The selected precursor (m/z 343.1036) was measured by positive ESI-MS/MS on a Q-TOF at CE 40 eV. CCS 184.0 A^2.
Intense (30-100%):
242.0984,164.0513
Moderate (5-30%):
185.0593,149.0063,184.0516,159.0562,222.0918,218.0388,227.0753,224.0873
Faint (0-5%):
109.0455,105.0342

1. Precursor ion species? [M+H]+
2. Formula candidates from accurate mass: C9H19F5N4S2 (-2.4 ppm), C17H15FN4OS (+3.7 ppm), C15H19ClN2O5 (-5.6 ppm), C13H21Cl2F5 (+6.7 ppm), C21H17ClF2 (-6.9 ppm); 88 CHNOPSFCl formulas within 10 ppm
3. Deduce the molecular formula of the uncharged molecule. C17H15FN4OS
4. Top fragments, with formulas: 242.0984 C15H13FNO+, 222.0918 C15H12NO+, 149.0063 C8H5OS+
5. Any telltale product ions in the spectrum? 109.0455 = fluorobenzyl, 105.0342 = benzoyl
6. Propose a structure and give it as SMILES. Cc1cc(NC(=O)c2ccccc2CSc2nnc[nH]2)ccc1F
7. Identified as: N-(4-fluoro-3-methylphenyl)-2-[(4H-1,2,4-triazol-3-ylsulfanyl)methyl]benzamide
